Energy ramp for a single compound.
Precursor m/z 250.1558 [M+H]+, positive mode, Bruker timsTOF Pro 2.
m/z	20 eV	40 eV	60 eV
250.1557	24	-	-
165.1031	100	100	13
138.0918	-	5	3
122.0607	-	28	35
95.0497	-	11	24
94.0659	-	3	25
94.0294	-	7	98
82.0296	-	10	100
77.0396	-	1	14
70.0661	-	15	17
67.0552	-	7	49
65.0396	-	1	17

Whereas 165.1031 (C9H13N2O+) is the most intense fragment under gentle conditions, 82.0296 (C4H4NO+) prevails under harsh ones.
{"formula": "C13H19N3O2", "smiles": "C=CCNC(=O)CN1CCC(c2cnco2)CC1", "name": "2-[4-(1,3-oxazol-5-yl)piperidin-1-yl]-N-(prop-2-en-1-yl)acetamide"}
